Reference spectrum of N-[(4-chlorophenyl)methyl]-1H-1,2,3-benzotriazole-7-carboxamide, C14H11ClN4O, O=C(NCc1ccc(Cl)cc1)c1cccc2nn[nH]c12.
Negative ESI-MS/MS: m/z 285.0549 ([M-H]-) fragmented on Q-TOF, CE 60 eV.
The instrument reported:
strong (>30%): 90.035
medium (5-30%): 88.020 89.027 115.030 117.033 [C8H5O-] 118.041 [C6H4N3-] 143.036 [C7H3N4-]
weak (<5%): 117.046 118.029 131.024 [C7H3N2O-]
CCS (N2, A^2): 167.6
